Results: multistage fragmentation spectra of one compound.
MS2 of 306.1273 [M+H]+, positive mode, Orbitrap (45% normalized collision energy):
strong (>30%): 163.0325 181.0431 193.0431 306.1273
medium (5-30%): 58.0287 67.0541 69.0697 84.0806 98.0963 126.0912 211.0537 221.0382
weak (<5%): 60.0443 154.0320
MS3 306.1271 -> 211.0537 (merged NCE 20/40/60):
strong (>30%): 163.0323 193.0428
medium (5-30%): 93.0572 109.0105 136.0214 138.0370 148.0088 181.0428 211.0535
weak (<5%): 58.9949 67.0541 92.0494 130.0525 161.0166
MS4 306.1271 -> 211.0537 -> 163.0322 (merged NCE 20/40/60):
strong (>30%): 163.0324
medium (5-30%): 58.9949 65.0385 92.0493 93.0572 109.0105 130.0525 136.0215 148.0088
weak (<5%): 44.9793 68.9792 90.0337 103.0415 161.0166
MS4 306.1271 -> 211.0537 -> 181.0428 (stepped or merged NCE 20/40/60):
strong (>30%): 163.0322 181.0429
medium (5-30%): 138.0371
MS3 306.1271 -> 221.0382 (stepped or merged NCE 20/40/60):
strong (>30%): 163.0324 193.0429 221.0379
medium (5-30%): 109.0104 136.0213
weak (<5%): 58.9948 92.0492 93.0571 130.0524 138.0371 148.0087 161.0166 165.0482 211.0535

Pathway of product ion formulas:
C15H20N3O2S+ -(C5H11N)-> C10H9N2O2S+
{"formula": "C15H19N3O2S", "smiles": "Cc1sc2ncn(CC(=O)NC3CCCC3)c(=O)c2c1C", "name": "N-cyclopentyl-2-(5,6-dimethyl-4-oxothieno[2,3-d]pyrimidin-3(4H)-yl)acetamide"}
